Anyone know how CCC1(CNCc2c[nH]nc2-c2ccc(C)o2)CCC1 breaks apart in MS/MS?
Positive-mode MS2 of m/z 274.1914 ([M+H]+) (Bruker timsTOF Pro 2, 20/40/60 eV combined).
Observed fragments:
high (> 30 %): [161.0724]
mid (5–30 %): [133.0770,106.0660,116.0504,118.0536]
low (≤ 5 %): [132.0572,119.0612,77.0393,79.0549,89.0391]
